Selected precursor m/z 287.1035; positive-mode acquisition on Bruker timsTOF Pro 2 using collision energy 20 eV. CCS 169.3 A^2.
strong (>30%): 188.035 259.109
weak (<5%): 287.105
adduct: [M+H-H2O]+
candidate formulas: C8H14ClFN10 (-2.5 ppm), C15H16N2O5 (+2.8 ppm), C12H17F5O3 (-9.9 ppm); 49 CHNOPSFCl formulas within 10 ppm
formula: C15H16N2O5
fragments: 259.109 C14H15N2O3+; 188.035 C10H6NO3+
smiles: CN1C(=O)c2ccc(C(=O)NCC(C)(C)C(=O)O)cc2C1=O
